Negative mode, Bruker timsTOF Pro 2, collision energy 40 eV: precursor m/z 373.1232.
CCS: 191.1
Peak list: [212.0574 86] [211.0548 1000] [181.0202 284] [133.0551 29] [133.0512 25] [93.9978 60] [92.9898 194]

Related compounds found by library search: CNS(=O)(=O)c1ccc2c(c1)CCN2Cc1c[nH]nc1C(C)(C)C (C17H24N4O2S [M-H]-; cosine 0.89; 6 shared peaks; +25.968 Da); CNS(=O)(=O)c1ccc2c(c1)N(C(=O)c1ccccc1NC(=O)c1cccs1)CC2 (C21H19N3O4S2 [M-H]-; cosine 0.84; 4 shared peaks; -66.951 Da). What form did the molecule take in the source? [M-H]-. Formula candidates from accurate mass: C19H22N2O4S (+1.2 ppm), C17H24FO6P (+2.7 ppm), C24H19FO3 (-3.6 ppm), C17H21F3N2O2S (+7.7 ppm), C11H23FN4O7S (+8.9 ppm); 115 CHNOPSFCl formulas within 10 ppm. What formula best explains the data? C19H22N2O4S. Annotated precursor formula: C19H21N2O4S-. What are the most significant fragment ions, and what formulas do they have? 211.0548 C9H11N2O2S-, 181.0202 C8H7NO2S-, 92.9898 CH3NO2S-. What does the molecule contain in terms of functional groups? amide; alcohol; sulfonamide; benzene ring. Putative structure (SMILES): CNS(=O)(=O)c1ccc2c(c1)CCN2C(=O)CC(O)Cc1ccccc1.
